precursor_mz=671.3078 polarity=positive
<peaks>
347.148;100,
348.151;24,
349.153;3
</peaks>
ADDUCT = [2M+Na]+
FORMULA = C18H20N4O2
PRECURSOR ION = C36H40N8NaO4+
FRAGMENTS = 347.148 C18H20N4NaO2+
INSTRUMENT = Bruker timsTOF Pro 2
COLLISION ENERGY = 40 eV
CCS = 250.9
